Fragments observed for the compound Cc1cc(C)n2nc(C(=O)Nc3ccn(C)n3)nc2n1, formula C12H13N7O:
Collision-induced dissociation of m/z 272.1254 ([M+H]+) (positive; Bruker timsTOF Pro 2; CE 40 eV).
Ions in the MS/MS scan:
96.056	6
107.061	25
120.056	5
124.051	61
149.083	57
174.078	4
175.062	42
254.115	100
Collision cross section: 163.0
